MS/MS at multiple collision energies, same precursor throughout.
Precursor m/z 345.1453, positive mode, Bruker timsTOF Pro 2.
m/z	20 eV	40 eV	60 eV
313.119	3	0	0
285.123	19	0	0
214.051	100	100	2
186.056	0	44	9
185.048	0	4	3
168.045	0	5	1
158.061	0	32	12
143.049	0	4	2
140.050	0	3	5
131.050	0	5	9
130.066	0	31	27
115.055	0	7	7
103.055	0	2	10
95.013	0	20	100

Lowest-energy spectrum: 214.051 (C12H8NO3+) on top. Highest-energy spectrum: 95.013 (C5H3O2+) on top.
Adduct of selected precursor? [M+H]+. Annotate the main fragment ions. 285.123 C16H17N2O3+; 214.051 C12H8NO3+; 186.056 C11H8NO2+; 158.061 C10H8NO+; 95.013 C5H3O2+. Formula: C18H20N2O5. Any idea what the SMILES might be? CCC(C)(NC(=O)c1cccc(NC(=O)c2ccco2)c1)C(=O)OC.
